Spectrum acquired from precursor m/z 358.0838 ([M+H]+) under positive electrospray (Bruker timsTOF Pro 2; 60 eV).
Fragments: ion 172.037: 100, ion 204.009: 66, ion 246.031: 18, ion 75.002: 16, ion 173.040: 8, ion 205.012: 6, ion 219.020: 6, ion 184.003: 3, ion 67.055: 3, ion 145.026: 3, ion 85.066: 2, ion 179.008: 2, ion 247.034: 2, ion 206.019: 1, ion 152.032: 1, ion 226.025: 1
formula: C15H14F3N3O2S
smiles: O=C(Nc1nc(-c2cccc(C(F)(F)F)c2)ns1)C1CCOCC1
